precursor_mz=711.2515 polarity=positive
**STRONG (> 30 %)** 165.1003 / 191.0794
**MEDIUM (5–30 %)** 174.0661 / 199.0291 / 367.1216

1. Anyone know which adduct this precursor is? [2M+Na]+
2. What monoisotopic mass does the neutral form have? 344.1307
3. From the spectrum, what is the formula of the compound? C17H20N4O2S
4. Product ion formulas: 191.0794 C8H12N2NaO2+, 165.1003 C7H14N2NaO+
5. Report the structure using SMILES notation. N(C(=O)Nc1nc(-c2ccccc2)cs1)C1CCCCC1C(N)=O
6. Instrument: Bruker timsTOF Pro 2
7. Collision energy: 60 eV
8. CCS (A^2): 270.8
